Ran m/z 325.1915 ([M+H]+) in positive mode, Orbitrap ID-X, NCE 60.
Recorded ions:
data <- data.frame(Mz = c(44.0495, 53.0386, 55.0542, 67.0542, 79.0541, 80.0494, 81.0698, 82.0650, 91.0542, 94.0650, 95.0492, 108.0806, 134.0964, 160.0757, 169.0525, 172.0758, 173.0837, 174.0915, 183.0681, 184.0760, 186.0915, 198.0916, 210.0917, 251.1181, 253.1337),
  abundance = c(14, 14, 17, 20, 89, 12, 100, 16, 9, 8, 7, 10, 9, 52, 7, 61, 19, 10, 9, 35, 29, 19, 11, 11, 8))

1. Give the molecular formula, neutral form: C20H24N2O2
2. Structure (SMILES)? C=CC1CN2CCC1CC2C(O)c1ccnc2ccc(OC)cc12
3. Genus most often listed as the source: Cinchona
